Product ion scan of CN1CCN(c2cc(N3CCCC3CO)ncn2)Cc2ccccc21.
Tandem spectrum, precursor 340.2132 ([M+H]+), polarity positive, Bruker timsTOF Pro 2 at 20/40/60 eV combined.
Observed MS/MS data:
118.066 6 C8H8N+
130.066 5 C9H8N+
131.073 9 C9H9N+
146.097 15 C10H12N+
189.114 4 C10H13N4+
195.124 6 C9H15N4O+
221.140 5 C11H17N4O+
340.214 100 C19H26N5O+
Ion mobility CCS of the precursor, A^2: 184.1
